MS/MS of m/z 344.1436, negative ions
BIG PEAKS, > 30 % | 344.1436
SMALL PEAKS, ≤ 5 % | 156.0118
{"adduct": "[M-H]-", "neutral_mass": "345.1511", "candidate_formulas": "C18H23N3O2S (-0.6 ppm), C9H25FN7O2PS (-1.0 ppm), C16H17F2N7 (-1.4 ppm), C20H24ClNO2 (+3.8 ppm); 28 CHNOPSFCl formulas within 5 ppm", "formula": "C18H23N3O2S", "precursor_ion": "C18H22N3O2S-", "groups": "sulfonamide; benzene ring; pyridine; piperidine", "smiles": "c1ccccc1S(=O)(=O)NCC1CCN(c2ccnc(C)c2)CC1", "instrument": "Orbitrap ID-X", "collision_energy": "NCE 20"}
